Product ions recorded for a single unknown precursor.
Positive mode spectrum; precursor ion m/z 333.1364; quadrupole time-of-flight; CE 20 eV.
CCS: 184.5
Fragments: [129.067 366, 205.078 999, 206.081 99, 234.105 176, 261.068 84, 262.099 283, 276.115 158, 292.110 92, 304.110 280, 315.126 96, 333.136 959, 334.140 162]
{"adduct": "[M+H]+", "formula": "C16H17FN4O3", "smiles": "CC1(c2nnc(-c3cccc(F)c3)o2)CN(C(=O)C2(O)CNC2)C1", "name": "3-{3-[5-(3-fluorophenyl)-1,3,4-oxadiazol-2-yl]-3-methylazetidine-1-carbonyl}azetidin-3-ol"}
